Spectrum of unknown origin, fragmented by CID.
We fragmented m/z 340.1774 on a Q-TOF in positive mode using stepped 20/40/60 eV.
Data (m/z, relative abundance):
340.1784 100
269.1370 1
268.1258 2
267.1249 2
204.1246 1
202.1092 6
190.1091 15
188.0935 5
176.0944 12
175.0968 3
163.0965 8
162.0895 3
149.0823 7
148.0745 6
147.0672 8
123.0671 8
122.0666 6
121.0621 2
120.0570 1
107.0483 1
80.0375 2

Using [M+H]+, the arithmetic 340.1774 - 1.0073 gives 339.1701 Da for M.
The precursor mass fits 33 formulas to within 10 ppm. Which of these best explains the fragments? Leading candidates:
C18H21N5O2 +1.8 ppm, 98%
C13H19F2N9 -8.9 ppm, 97%
C16H20F3N5 +9.0 ppm, 98%
No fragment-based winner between C18H21N5O2 and C16H20F3N5; C18H21N5O2 is assigned (+1.8 ppm, RDBE 11).
Working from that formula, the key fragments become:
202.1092 C10H12N5+, loss of C8H10O2
190.1091 C9H12N5+, loss of C9H10O2
176.0944 C8H10N5+, loss of C10H12O2
149.0823 C7H9N4+, loss of C11H13NO2
147.0672 C7H7N4+, loss of C11H15NO2
Candidate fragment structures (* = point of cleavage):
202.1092 *CCN(C*)c1nc(C)nc2c1cnn2C
149.0823 *c1nc(C)nc2c1cnn2C
147.0672 *c1nc(C)nc2c1cnn2C
The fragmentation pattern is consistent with COc1cccc(C2CN(c3nc(C)nc4c3cnn4C)CCO2)c1, formula C18H21N5O2.
